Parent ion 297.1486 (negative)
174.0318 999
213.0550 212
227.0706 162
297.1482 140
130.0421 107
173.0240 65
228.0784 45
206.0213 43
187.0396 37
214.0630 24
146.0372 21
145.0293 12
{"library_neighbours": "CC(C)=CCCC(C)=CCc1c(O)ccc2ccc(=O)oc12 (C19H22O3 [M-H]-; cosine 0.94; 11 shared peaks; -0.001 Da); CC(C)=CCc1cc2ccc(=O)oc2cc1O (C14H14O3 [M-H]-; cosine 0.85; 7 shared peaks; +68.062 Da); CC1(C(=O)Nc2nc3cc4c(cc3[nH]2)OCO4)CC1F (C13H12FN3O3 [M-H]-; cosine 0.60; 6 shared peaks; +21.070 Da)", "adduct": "[M-H]-", "formula": "C19H22O3", "fragments": "228.0784 C14H12O3-; 227.0706 C14H11O3-; 213.0550 C13H9O3-; 174.0318 C10H6O3-; 173.0240 C10H5O3-; 130.0421 C9H6O-", "class": "Lipids and lipid-like molecules > Prenol lipids > Terpene lactones", "smiles": "CC(C)=CCCC(C)=CCc1cc2ccc(=O)oc2cc1O", "name": "Ostruthin", "main_family": "Apiaceae", "instrument": "Orbitrap ID-X", "collision_energy": "NCE 45"}
